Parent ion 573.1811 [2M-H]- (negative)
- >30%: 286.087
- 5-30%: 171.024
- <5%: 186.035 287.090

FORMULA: C11H17N3O4S
SMILES: CC(C)C(NS(=O)(=O)c1cnc2n1CCC2)C(=O)O
NAME: 3-methyl-2-{5H,6H,7H-pyrrolo[1,2-a]imidazole-3-sulfonamido}butanoic acid
INSTRUMENT: Bruker timsTOF Pro 2
COLLISION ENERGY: 40 eV
CCS: 218.1
